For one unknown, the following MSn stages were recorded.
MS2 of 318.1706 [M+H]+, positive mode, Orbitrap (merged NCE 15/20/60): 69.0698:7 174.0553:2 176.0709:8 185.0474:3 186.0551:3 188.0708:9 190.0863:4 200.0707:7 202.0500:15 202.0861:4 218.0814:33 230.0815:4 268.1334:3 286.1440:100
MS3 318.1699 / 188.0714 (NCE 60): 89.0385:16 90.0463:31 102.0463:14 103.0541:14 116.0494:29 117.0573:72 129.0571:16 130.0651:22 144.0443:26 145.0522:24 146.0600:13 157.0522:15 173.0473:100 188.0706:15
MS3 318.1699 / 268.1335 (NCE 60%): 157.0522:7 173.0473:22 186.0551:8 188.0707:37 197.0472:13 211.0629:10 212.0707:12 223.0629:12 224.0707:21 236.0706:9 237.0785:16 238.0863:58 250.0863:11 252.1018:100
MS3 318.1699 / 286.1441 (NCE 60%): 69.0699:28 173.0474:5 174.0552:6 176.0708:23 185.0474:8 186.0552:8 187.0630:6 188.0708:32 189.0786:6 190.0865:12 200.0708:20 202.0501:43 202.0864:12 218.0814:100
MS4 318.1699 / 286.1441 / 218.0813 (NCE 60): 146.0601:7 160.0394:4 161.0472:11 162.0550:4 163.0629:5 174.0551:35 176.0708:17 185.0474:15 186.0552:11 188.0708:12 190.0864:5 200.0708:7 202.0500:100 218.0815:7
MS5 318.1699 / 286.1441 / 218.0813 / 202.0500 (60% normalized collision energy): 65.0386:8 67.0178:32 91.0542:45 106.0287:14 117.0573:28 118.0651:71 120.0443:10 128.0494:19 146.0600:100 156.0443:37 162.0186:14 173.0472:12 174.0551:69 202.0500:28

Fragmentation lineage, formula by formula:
C18H24NO4+, minus C7H14O2 gives C11H10NO2+
C18H24NO4+, minus CH6O2 gives C17H18NO2+
C18H24NO4+, minus CH4O gives C17H20NO3+, minus C5H8 gives C12H12NO3+, minus CH4 gives C11H8NO3+
FORMULA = C18H23NO4
NP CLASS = Alkaloids > Anthranilic acid alkaloids
NAME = Haplophyllidine
SMILES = COc1c2c(nc3occc13)C(CC=C(C)C)(OC)C(O)CC2
REPORTED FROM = Haplophyllum acutifolium
